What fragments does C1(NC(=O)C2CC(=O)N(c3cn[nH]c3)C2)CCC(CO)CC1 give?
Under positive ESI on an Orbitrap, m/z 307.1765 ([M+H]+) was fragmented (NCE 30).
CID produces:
96.0553 100 C4H6N3+
195.0874 57 C8H11N4O2+
95.0852 38 C7H11+
100.0390 25 C4H6NO2+
212.1281 14 C11H18NO3+
307.1766 8 C15H23N4O3+
150.0659 5 C7H8N3O+
194.1173 4 C11H16NO2+
178.0610 3 C8H8N3O2+
67.0540 3 C5H7+
